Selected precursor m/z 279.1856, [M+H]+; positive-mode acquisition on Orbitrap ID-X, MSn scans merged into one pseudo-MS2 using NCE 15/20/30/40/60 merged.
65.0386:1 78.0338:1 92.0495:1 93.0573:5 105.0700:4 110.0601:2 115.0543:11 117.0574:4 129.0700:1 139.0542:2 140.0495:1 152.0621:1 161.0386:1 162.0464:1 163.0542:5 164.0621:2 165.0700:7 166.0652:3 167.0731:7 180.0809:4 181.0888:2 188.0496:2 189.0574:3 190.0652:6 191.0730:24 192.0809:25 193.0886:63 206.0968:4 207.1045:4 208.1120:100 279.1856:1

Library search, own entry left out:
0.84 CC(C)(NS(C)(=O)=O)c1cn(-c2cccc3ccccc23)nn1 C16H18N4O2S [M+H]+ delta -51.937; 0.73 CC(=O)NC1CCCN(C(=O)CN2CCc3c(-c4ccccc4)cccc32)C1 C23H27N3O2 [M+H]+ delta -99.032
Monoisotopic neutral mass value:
278.1783
Give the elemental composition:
C19H22N2
Annotated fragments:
208.1120 C15H14N+, 193.0886 C14H11N+, 192.0809 C14H10N+
Any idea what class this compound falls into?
Styrenes
Structure, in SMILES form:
Cc1ccc(C(=CCN2CCCC2)c2ccccn2)cc1
Exam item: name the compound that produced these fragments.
triprolidine
